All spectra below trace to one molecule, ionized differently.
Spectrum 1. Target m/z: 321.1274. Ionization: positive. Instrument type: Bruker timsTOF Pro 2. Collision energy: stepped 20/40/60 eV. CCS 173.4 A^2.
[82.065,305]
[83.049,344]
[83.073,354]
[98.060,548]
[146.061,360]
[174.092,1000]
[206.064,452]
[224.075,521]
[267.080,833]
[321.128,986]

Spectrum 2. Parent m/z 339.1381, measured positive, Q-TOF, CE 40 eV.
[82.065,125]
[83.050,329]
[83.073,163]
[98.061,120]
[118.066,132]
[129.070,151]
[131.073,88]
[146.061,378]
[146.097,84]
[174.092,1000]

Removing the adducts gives 338.1307 from 321.1274 as [M+H-H2O]+; 338.1308 from 339.1381 as [M+H]+.
Formula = C16H22N2O4S
Fragments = from the [M+H-H2O]+ precursor, 267.080 C12H15N2O3S+, 224.075 C11H14NO2S+, 206.064 C11H12NOS+, 174.092 C11H12NO+, 98.060 C5H8NO+
Smiles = O=C(Nc1cccc(S(=O)(=O)N2CCCC(O)C2)c1)C1CCC1
